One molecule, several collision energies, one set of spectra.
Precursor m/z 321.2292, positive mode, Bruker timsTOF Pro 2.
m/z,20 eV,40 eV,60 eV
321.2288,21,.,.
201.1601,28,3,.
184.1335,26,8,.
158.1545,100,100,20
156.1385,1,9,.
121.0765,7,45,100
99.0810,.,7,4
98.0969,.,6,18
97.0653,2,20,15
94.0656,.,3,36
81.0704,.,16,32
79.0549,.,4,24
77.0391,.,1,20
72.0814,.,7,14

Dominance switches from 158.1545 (C9H20NO+) to 121.0765 (C7H9N2+) across the collision energy range.
1. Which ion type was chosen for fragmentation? [M+H]+
2. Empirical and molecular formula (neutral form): C17H28N4O2
3. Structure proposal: CCCN(CC1CCCCO1)C(=O)NC1CCCc2cn[nH]c21
